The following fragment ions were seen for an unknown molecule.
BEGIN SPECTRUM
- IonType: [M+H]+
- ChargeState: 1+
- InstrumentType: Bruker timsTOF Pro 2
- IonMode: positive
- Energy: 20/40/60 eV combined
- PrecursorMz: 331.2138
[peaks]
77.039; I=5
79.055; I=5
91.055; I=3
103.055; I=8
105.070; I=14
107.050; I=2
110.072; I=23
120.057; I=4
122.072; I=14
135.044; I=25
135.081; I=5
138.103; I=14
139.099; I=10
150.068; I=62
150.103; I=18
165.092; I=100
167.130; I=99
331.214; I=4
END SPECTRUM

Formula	C18H26N4O2
Name	[(5-cyclobutyl-4-methyl-4H-1,2,4-triazol-3-yl)methyl][1-(2,5-dimethoxyphenyl)ethyl]amine
Smiles	COc1ccc(OC)c(C(C)NCc2nnc(C3CCC3)n2C)c1
